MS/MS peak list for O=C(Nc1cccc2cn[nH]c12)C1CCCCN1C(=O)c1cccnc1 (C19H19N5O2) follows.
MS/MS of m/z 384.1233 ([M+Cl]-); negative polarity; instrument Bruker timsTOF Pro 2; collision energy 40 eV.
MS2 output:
large, >30% | 132.057 [C7H6N3-]	158.036 [C8H4N3O-]	189.103 [C11H13N2O-]	348.147 [C19H18N5O2-]
medium, 5-30% | 226.097 [C13H12N3O-]	237.079
small, <5% | 187.085	269.112
CCS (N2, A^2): 187.7
